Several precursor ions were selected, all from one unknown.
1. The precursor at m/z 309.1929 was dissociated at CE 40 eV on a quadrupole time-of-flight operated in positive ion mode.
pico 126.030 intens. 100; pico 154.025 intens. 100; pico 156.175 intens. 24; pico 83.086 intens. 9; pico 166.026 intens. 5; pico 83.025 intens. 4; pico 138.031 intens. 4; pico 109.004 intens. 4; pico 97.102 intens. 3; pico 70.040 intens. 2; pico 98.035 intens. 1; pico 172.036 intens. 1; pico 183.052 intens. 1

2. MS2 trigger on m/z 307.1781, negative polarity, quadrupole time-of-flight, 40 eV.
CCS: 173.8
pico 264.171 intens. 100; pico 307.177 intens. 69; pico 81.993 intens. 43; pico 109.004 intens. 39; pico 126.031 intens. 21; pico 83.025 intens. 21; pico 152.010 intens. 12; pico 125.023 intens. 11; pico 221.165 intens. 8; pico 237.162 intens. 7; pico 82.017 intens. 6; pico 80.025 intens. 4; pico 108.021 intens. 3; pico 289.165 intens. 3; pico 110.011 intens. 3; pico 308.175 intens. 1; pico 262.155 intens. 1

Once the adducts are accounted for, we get 308.1856 from 309.1929 as [M+H]+, 308.1854 from 307.1781 as [M-H]-.
FORMULA: C15H24N4O3
FRAGMENTS: from the [M-H]- precursor, 264.171 C14H22N3O2-, 152.010 C5H2N3O3-, 126.031 C4H4N3O2-, 109.004 C4HN2O2-, 83.025 C3H3N2O-
SMILES: CC(C)CC1CCCCCN1C(=O)c1[nH]c(=O)[nH]c(=O)c1N
